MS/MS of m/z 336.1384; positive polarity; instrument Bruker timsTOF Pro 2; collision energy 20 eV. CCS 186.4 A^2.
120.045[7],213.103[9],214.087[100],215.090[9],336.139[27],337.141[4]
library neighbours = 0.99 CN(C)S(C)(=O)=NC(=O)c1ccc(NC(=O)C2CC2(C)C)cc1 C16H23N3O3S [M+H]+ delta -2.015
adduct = [M+H]+
neutral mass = 335.1304
formula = C16H21N3O3S
smiles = C#CCCCC(=O)Nc1ccc(C(=O)N=S(C)(=O)N(C)C)cc1
name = N-[(dimethylamino)(methyl)oxo-lambda6-sulfanylidene]-4-(hex-5-ynamido)benzamide
